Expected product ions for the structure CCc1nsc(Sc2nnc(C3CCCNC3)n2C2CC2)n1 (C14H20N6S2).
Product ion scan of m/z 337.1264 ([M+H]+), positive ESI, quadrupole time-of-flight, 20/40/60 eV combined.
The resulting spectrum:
115.0335 4 C4H7N2S+
166.0441 3 C7H8N3S+
167.0515 6 C7H9N3S+
168.0593 5 C7H10N3S+
182.0670 2
194.0755 3 C9H12N3S+
195.0799 2
196.0904 3 C9H14N3S+
199.0239 2
208.0911 8 C10H14N3S+
223.1020 8 C10H15N4S+
337.1283 100 C14H21N6S2+
